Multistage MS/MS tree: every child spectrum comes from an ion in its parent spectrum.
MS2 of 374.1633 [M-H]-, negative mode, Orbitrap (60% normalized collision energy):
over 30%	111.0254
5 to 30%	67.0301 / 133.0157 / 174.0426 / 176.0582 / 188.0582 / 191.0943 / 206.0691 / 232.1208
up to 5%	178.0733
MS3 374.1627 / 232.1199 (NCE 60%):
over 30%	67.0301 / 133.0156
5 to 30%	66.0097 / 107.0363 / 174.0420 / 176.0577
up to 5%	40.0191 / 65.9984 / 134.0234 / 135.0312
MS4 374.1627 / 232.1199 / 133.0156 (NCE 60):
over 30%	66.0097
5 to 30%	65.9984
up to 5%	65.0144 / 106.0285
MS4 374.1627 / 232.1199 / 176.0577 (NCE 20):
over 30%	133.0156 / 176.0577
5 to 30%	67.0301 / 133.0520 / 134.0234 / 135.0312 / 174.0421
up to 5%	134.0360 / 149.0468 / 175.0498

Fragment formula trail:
C18H21FN5O3-, minus C7H7FO2 gives C11H14N5O-, minus C6H13N gives C5HN4O-
C18H21FN5O3-, minus C7H7FO2 gives C11H14N5O-, minus C4H8 gives C7H6N5O-
Formula: C18H22FN5O3
Smiles: O=c1[nH]c(NCC(O)COc2ccc(F)cc2)nc2c1cnn2C(C)(C)C
